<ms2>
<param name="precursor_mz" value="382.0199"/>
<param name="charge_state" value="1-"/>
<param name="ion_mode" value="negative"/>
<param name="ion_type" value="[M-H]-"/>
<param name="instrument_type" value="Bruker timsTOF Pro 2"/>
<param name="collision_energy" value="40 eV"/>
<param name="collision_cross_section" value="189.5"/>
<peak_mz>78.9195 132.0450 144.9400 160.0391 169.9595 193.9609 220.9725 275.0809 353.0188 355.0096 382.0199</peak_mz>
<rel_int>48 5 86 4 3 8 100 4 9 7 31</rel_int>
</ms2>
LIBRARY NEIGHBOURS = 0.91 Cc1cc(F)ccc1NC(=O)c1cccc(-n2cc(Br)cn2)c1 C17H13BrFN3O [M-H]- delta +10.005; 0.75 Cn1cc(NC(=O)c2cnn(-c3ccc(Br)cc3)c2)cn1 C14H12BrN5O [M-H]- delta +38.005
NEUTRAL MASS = 383.0269
FORMULA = C18H14BrN3O2
DIAGNOSTIC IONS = 78.9195 = bromide
SMILES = O=C(Nc1ccc2c(c1)COC2)c1cccc(-n2cc(Br)cn2)c1
